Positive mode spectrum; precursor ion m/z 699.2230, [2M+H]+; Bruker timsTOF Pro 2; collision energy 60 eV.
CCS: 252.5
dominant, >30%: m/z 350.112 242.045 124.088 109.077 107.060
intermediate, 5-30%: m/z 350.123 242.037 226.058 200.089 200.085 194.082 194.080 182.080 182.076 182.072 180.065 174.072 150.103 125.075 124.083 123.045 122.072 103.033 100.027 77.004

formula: C14H18F3N3O2S
smiles: Cn1cc(C2CS(=O)CCN2C(=O)CC2(C(F)(F)F)CC2)cn1
